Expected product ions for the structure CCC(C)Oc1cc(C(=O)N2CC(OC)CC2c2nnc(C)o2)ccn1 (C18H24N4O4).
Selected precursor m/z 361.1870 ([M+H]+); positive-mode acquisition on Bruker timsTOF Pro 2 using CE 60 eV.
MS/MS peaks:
- DOMINANT (over 30%): 94.0290,122.0241,171.0559,189.0663
- INTERMEDIATE (5 to 30%): 66.0339,116.0498,143.0609,161.0715
Ion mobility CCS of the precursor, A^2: 186.8
